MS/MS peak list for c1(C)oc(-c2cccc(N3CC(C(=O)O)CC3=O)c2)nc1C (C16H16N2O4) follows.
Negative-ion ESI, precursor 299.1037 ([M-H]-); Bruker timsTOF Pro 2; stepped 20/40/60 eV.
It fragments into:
strong (>30%): 99.0085 255.1141 299.1042
medium (5-30%): 117.0462 187.0884 269.0934
CCS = 184.8
